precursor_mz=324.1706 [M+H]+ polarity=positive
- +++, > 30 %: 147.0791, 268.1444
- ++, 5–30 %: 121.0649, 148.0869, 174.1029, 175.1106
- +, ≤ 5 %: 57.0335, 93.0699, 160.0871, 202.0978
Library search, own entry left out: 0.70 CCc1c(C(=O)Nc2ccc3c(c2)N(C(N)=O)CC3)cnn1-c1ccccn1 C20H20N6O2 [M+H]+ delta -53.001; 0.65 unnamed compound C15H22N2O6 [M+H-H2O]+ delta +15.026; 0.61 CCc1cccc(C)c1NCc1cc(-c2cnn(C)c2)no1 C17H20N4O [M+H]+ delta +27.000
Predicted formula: C19H21N3O2
Q: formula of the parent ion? C19H22N3O2+
Translate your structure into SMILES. CCC(=O)N=c1n(C)c2ccccc2n1CCOc1ccccc1
Which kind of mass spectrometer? Orbitrap ID-X
Collision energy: NCE 45%
